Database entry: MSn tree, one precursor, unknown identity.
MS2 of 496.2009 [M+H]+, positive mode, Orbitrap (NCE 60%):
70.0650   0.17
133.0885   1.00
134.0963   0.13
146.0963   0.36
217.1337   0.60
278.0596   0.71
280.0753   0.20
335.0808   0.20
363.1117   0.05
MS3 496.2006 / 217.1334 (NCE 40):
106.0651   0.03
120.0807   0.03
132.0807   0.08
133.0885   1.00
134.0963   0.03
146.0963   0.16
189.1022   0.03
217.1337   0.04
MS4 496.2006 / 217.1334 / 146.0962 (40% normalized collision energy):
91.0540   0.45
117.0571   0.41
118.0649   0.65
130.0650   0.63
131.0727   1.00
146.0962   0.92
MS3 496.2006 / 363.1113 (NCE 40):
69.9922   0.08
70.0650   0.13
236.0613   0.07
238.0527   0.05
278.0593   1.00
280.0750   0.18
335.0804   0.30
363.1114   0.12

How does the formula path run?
C25H30N5O4S+, minus C12H13N3O3S gives C13H17N2O+, minus C3H5NO gives C10H12N+
C25H30N5O4S+, minus C9H11N gives C16H19N4O4S+
1. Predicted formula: C25H29N5O4S
2. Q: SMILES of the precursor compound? O=C(NCCCN1CCCc2ccccc21)c1nnc(-c2ccc(S(=O)(=O)N3CCCC3)cc2)o1
